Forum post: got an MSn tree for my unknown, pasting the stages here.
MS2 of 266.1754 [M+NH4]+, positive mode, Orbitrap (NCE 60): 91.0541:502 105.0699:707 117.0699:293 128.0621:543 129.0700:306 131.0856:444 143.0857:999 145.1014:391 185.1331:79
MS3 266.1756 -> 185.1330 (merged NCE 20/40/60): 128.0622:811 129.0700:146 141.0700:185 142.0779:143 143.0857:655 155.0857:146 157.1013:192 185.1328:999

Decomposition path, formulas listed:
C15H24NO3+ -(CH7NO3)-> C14H17+
From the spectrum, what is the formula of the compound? C15H20O3
So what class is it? Prenol lipids / Terpene lactones
Known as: Arteannuin B
Structure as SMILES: C=C1C(=O)OC23C1CCC(C)C2CCC1(C)OC13
